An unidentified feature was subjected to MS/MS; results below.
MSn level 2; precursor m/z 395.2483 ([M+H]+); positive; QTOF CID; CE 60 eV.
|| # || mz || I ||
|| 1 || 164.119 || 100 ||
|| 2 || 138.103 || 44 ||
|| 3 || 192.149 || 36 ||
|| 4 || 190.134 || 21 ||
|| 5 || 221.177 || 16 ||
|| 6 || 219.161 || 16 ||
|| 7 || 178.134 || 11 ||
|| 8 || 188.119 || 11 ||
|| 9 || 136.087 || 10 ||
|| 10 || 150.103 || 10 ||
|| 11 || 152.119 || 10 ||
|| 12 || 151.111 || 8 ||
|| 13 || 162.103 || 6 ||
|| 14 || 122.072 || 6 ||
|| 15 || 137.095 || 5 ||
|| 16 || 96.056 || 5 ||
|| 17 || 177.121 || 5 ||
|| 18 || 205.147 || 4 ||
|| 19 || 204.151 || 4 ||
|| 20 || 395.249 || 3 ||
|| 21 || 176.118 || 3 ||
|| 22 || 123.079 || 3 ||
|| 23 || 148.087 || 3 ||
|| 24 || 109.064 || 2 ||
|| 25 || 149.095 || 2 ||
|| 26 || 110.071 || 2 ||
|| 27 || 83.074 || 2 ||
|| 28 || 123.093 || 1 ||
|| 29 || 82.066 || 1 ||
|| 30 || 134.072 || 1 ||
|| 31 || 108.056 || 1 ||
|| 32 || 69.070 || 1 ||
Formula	C20H34N4O2S
Smiles	O=S(=O)(CCC1CCCCC1)N1CCCC(c2nnc3n2CCCCC3)C1
